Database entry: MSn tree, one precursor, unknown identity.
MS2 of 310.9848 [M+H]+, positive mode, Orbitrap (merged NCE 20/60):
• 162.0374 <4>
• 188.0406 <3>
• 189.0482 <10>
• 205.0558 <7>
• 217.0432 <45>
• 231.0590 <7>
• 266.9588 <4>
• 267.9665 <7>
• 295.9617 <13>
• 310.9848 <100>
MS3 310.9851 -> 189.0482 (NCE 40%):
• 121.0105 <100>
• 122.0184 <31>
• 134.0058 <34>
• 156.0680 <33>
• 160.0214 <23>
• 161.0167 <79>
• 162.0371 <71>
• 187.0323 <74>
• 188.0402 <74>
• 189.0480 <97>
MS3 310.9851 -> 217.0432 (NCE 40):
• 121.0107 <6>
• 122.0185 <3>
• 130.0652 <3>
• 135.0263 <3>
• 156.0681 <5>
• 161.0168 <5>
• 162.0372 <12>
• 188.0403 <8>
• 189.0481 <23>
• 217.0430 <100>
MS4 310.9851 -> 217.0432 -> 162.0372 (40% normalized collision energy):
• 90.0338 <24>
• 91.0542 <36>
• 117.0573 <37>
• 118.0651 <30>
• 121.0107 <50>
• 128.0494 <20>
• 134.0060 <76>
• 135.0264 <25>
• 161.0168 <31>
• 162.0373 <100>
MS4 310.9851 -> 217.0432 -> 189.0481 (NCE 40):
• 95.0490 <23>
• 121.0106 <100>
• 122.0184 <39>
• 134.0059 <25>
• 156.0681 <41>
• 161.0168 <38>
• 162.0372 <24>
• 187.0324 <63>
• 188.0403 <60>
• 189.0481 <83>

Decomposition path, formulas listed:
C12H12BrN2OS+ -(C2H3BrO)-> C10H9N2S+
C12H12BrN2OS+ -(CH3Br)-> C11H9N2OS+ -(C2HNO)-> C9H8NS+
C12H12BrN2OS+ -(CH3Br)-> C11H9N2OS+ -(CO)-> C10H9N2S+
Top-ranked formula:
C12H11BrN2OS
Output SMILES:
COc1ccc(C2=CSC3=NCCN23)cc1Br
Give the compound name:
3-(3-bromo-4-methoxyphenyl)-5,6-dihydroimidazo[2,1-b][1,3]thiazole
